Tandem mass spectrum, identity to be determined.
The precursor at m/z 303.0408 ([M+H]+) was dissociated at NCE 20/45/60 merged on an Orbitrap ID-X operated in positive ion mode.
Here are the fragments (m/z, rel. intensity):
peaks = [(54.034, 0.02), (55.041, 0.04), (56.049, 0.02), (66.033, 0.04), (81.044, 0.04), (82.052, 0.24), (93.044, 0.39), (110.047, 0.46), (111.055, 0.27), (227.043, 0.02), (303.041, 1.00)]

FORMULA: C12H9F3N2O2S
GROUPS: aniline nitrogen, benzene ring, pyridine, trifluoromethyl
SMILES: c1ccc(N)c(S(=O)(=O)c2cccc(C(F)(F)F)c2)n1
NAME: 2-{[3-(trifluoromethyl)phenyl]sulfonyl}-3-pyridinamine
